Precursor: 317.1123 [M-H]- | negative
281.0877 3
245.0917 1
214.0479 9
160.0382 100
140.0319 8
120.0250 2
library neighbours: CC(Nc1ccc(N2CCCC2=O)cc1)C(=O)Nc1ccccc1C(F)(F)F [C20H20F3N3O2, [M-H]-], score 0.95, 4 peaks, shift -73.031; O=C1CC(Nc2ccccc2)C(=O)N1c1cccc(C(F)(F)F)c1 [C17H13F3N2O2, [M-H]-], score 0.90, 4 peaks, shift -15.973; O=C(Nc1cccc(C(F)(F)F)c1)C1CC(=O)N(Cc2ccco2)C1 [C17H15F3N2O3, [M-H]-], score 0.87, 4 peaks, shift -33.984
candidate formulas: C15H21F2O3P (-0.2 ppm), C14H17F3N2O3 (+1.4 ppm), C12H19F5N2S (+2.1 ppm), C19H20ClFO (+2.8 ppm), C12H17ClF2N6 (+7.7 ppm); 57 CHNOPSFCl formulas within 10 ppm
formula: C14H17F3N2O3
fragments: 160.0382 C7H5F3N-; 140.0319 C7H4F2N-
groups: amide; alcohol; tertiary amine; benzene ring; pyrrolidine; trifluoromethyl
smiles: CC(C(=O)Nc1ccccc1C(F)(F)F)N1CC(O)C(O)C1
instrument: Bruker timsTOF Pro 2
collision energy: 40 eV
ccs: 166.5
